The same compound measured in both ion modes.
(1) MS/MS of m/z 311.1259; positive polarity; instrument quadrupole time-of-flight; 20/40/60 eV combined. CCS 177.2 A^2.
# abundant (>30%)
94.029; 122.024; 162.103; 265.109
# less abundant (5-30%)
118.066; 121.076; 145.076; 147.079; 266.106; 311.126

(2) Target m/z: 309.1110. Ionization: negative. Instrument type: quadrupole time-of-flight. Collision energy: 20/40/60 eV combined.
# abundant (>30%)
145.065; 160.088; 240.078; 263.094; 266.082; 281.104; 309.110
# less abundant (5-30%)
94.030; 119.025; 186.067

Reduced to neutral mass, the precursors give 310.1186 from 311.1259 as [M+H]+, 310.1183 from 309.1110 as [M-H]-.
- MolecularFormula: C15H14N6O2
- Peak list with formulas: from the [M+H]+ precursor, 122.024 C6H4NO2+, 118.066 C8H8N+, 94.029 C5H4NO+
- Name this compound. 2-hydroxy-N-[4-methyl-3-(5-methyl-1H-1,2,3,4-tetrazol-1-yl)phenyl]pyridine-3-carboxamide
- Structure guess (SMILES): Cc1ccc(NC(=O)c2cccnc2O)cc1-n1nnnc1C
